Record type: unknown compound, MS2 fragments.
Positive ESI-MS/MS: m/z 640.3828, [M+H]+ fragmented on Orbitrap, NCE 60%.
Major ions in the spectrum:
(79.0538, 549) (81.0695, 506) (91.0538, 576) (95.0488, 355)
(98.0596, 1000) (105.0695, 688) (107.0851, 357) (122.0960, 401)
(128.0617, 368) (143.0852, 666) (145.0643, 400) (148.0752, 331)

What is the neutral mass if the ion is [M+H]+? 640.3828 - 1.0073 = 639.3755 Da.
Neutral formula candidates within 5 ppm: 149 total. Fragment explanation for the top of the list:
C30H50FN7O7 -0.1 ppm, 100%
C34H53N7OS2 +0.3 ppm, 100%
C37H53NO8 -2.5 ppm, 100%
Fragment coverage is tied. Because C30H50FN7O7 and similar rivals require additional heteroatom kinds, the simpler C37H53NO8 is chosen (-2.5 ppm; RDBE 12).
Formulas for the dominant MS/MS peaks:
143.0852 C11H11+, loss of C26H43NO8
122.0960 C8H12N+, loss of C29H42O8
107.0851 C8H11+, loss of C29H43NO8
105.0695 C8H9+, loss of C29H45NO8
98.0596 C5H8NO+, loss of C32H46O7
95.0488 C6H7O+, loss of C31H47NO7
91.0538 C7H7+, loss of C30H47NO8
81.0695 C6H9+, loss of C31H45NO8
79.0538 C6H7+, loss of C31H47NO8
Our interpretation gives Moxidectin (C37H53NO8): CON=C1CC2(CC3CC(CC=C(C)CC(C)C=CC=C4COC5C(O)C(C)=CC(C(=O)O3)C45O)O2)OC(C(C)=CC(C)C)C1C
Stereochemistry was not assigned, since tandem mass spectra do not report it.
